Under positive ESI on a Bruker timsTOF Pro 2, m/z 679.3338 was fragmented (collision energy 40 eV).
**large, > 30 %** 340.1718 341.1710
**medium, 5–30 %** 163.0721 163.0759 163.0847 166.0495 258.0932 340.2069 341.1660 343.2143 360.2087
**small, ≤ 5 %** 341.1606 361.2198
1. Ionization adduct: [2M+H]+
2. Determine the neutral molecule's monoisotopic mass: 339.1617
3. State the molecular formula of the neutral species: C16H25N3O3S
4. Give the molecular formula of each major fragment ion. 163.0847 C9H11N2O+
5. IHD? 6
6. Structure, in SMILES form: Cc1cc(C(=O)N(C2CCCCC2)C2CCS(=O)(=O)C2)n(C)n1
7. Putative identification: N-cyclohexyl-N-(1,1-dioxo-1lambda6-thiolan-3-yl)-1,3-dimethyl-1H-pyrazole-5-carboxamide
